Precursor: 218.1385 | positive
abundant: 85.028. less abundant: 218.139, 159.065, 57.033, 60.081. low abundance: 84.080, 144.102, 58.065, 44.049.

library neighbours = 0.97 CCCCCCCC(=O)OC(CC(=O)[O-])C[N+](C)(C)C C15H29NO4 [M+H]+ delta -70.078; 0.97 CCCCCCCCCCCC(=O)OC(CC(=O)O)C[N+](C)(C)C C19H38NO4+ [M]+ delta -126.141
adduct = [M]+
formula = C10H20NO4+
precursor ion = C10H20NO4+
fragments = 159.065 C7H11O4+; 85.028 C4H5O2+; 60.081 C3H10N+; 57.033 C3H5O+
class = Lipids and lipid-like molecules > Fatty Acyls > Fatty acid esters
np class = Fatty acids > Fatty esters
smiles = CCC(=O)OC(CC(=O)O)C[N+](C)(C)C
name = Propionyl-L-Carnitine
instrument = Orbitrap ID-X
collision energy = stepped or merged NCE 20/30/60
